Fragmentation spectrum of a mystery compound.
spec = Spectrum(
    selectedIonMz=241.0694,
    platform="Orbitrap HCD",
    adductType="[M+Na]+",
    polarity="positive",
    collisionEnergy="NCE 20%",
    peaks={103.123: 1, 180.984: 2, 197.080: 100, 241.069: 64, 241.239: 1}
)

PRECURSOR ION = C10H10N4NaO2+
FRAGMENTS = 197.080 C9H10N4Na+
NEUTRAL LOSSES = CO2 (carbon dioxide) to 197.080
FORMULA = C10H10N4O2
SMILES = Cc1cnc(-c2ccn(C)n2)nc1C(=O)O
